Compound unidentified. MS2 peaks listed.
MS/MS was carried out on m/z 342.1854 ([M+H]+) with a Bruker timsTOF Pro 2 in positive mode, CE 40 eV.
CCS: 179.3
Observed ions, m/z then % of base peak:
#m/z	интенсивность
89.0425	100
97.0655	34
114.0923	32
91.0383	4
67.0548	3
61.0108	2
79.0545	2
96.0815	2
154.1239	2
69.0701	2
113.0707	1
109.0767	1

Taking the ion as [M+H]+, the neutral mass is 342.1854 - 1.0073 = 341.1781 Da.
Got 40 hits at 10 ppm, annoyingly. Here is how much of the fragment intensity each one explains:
C13H28FN3O4S -1.0 ppm, 99%
C16H27N3O3S +2.4 ppm, 100%
C10H28N7O2PS +5.4 ppm, 100%
C9H24FN9O2S +6.9 ppm, 100%
Tied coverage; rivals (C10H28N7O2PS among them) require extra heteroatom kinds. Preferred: C16H27N3O3S, +2.4 ppm, RDBE 5.
My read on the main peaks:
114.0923 C6H12NO+, loss of C10H16N2O2S
97.0655 C6H9O+, loss of C10H19N3O2S
89.0425 C4H9S+, loss of C12H19N3O3
Substructure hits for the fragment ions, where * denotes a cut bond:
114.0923 *NC(*)C1CCOCC1
97.0655 *C(*)C1CCOCC1
89.0425 *C(CC)SC
Output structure CCC(SC)C(=O)NC(c1nc(C(C)C)no1)C1CCOCC1, formula C16H27N3O3S.
